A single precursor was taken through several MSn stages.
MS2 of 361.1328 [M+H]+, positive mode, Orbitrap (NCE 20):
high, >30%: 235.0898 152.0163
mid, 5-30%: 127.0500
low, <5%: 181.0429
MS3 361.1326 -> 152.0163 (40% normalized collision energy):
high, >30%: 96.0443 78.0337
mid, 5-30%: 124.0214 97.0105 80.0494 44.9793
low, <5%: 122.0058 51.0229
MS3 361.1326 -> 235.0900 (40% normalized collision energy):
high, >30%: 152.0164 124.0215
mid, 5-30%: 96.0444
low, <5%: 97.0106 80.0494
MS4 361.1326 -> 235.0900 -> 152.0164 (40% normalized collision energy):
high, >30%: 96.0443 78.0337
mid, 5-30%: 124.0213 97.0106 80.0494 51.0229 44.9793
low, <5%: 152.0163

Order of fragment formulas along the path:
C17H21N4O3S+ -(C10H15N3O2)-> C7H6NOS+
C17H21N4O3S+ -(C5H6N2O2)-> C12H15N2OS+ -(C5H9N)-> C7H6NOS+
Q: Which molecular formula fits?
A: C17H20N4O3S
Q: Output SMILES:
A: COc1cnc(OC2CCN(C(=O)c3cccnc3SC)CC2)nc1
